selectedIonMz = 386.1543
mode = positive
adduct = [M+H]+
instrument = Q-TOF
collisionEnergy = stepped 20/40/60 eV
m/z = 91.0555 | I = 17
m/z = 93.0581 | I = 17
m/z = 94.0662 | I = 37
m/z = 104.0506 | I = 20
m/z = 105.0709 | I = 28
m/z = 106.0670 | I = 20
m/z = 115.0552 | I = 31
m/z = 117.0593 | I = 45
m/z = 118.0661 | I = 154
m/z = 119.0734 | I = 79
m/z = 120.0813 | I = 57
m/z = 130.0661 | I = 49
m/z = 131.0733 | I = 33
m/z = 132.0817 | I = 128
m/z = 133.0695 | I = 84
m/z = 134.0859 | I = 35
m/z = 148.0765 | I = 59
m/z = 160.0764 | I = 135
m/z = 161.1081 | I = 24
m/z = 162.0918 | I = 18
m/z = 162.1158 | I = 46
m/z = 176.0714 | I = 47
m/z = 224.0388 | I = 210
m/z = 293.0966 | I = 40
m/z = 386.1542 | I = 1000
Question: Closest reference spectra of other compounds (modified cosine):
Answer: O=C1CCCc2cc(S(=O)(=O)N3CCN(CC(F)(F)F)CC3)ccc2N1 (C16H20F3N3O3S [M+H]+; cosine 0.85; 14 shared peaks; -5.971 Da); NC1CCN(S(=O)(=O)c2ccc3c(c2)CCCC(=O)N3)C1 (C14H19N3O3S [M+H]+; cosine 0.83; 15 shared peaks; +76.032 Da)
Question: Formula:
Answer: C20H23N3O3S
Question: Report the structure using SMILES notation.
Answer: O=C1CCCc2cc(S(=O)(=O)N3CCC(Nc4ccccc4)C3)ccc2N1
